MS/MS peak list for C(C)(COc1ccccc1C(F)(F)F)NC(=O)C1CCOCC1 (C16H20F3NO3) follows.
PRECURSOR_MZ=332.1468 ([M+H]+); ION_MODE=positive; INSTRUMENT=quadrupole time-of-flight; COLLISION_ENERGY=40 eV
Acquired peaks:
# low
132.081
# mid
67.055 68.050 94.066 95.050 133.065 143.031 160.076
# high
85.065 112.077 170.118 180.083
CCS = 169.8
